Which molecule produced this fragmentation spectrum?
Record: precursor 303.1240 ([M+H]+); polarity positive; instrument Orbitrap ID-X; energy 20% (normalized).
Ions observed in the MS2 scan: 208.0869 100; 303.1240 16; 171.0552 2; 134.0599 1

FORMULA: C18H14N4O
SMILES: N#Cc1cc(N2CC(Oc3ccncc3)C2)nc2ccccc12
